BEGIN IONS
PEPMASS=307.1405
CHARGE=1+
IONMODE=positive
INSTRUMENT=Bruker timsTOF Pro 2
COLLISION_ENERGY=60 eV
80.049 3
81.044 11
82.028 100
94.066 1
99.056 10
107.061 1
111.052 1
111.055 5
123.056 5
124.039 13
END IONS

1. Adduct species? [M+H]+
2. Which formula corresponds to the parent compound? C14H18N4O4
3. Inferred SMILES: Cc1noc(C)c1C(=O)NC1COCC1Oc1cnn(C)c1
